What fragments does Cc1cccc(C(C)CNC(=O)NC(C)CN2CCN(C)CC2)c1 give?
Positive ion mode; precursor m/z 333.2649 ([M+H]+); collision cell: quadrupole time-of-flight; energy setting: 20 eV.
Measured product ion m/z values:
141.1393 (5, C8H17N2+), 158.1657 (28, C8H20N3+), 184.1448 (75, C9H18N3O+), 233.1654 (32, C14H21N2O+), 333.2651 (100, C19H33N4O+)
Collision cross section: 182.2
